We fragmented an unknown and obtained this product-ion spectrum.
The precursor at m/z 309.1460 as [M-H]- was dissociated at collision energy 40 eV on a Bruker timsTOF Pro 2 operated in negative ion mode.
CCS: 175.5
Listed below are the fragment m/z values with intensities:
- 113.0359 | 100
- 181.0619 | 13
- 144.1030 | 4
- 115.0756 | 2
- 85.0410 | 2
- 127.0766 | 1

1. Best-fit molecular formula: C15H22N2O5
2. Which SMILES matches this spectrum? C(=O)(O)C(CNC(=O)C(C)NC(=O)c1ccco1)CC(C)C
